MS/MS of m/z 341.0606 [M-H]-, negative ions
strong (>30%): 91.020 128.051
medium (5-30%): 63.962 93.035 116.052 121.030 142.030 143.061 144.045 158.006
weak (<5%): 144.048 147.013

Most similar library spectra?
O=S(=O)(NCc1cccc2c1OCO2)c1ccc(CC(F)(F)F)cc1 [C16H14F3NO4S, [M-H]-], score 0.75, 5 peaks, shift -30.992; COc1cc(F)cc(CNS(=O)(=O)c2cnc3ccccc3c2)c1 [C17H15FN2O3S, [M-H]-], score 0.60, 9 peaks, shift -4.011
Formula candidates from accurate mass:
C17H14N2O4S (+1.3 ppm), C8H14F4N2O8 (-2.2 ppm), C13H14N2O9 (-6.0 ppm), C12H20FO6PS (-6.9 ppm), C9H12F6N2O5 (+8.3 ppm); 109 CHNOPSFCl formulas within 10 ppm
Top-ranked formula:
C17H14N2O4S
What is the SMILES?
O=S(=O)(NCc1cccc2c1OCO2)c1cnc2ccccc2c1
Instrument:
Bruker timsTOF Pro 2
CE:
60 eV
Collision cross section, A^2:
177.5
